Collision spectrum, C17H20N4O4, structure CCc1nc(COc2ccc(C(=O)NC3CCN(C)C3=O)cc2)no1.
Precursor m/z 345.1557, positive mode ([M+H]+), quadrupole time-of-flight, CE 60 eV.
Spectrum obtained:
111.0560 100 C5H7N2O+
231.0775 42 C12H11N2O3+
121.0290 38 C7H5O2+
119.0606 19
81.0580 19 C5H7N+
92.0260 13
133.0287 11 C8H5O2+
77.0393 7 C6H5+
92.0501 7 C6H6N+
148.0391 7 C8H6NO2+
160.0403 7 C9H6NO2+
120.0214 6
102.0349 6 C7H4N+
147.0556 6 C8H7N2O+
120.0450 6 C7H6NO+
80.0506 5 C5H6N+
93.0334 5 C6H5O+
105.0340 4 C7H5O+
98.0604 3 C5H8NO+
104.0261 3
